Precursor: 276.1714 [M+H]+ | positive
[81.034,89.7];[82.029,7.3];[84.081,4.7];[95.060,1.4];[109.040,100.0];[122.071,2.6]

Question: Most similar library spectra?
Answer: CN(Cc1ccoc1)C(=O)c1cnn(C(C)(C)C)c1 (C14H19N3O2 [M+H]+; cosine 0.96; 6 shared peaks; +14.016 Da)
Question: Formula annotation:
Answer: C15H21N3O2
Question: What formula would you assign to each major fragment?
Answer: 109.040 C5H5N2O+, 84.081 C5H10N+, 81.034 C5H5O+
Question: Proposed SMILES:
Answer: Cc1c(C(=O)N(C)Cc2ccoc2)cnn1C(C)(C)C
Question: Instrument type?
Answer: Bruker timsTOF Pro 2
Question: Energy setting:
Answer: 60 eV
Question: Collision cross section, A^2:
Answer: 166.7
